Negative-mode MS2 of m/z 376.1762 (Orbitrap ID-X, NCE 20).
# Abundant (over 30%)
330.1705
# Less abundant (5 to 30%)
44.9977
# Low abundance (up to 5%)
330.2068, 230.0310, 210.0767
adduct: [M+HCOO]-
candidate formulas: C19H25NO4 (-1.1 ppm), C10H27FN5O4P (-1.4 ppm), C20H26FNS (+3.0 ppm), C14H28F3NO2S (-3.9 ppm); 16 CHNOPSFCl formulas within 5 ppm
formula: C19H25NO4
precursor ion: C20H26NO6-
fragments: 330.1705 C19H24NO4-; 44.9977 CHO2-
neutral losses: CH2O2 (formic acid from the adduct) to 330.1705
smiles: CCc1ccccc1CC(=O)NC1CCOC2(C1)CC(C(=O)O)C2
